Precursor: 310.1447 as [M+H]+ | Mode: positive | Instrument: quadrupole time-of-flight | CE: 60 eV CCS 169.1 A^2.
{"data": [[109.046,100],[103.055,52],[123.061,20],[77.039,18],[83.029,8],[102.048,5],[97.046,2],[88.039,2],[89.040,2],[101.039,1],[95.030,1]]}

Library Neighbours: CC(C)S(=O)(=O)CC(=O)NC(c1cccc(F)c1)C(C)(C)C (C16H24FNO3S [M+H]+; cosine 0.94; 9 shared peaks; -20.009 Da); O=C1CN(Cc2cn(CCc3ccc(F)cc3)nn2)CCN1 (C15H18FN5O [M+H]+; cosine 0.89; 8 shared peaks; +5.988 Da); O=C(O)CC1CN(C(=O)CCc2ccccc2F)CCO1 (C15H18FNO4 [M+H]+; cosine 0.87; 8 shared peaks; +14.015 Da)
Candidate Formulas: C16H20FNO4 (-0.7 ppm), C9H17F6N5 (-4.5 ppm), C12H16FN7O2 (+8.0 ppm); 30 CHNOPSFCl formulas within 10 ppm
Formula: C16H20FNO4
Name: 2-[3-(4-fluorophenyl)-N-(oxan-4-yl)propanamido]acetic acid
Smiles: O=C(O)CN(C(=O)CCc1ccc(F)cc1)C1CCOCC1
